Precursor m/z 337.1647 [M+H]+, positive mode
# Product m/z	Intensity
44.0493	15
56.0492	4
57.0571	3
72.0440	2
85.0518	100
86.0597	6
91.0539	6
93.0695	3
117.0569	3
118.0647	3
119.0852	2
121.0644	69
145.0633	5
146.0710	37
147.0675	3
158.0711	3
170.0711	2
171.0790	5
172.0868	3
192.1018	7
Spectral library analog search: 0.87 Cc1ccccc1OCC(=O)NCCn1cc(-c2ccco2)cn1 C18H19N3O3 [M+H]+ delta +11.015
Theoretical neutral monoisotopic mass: 336.1586
What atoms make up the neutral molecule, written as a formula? C19H20N4O2
Main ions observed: 192.1018 C11H14NO2+, 171.0790 C10H9N3+, 146.0710 C8H8N3+, 145.0633 C8H7N3+, 121.0644 C8H9O+, 91.0539 C7H7+, 86.0597 C4H8NO+, 44.0493 C2H6N+
What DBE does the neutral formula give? 12
Deduced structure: Cc1ccccc1OCC(=O)NCCn1ccc(-c2ccccn2)n1
Instrument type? Orbitrap ID-X
Which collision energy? 60% (normalized)
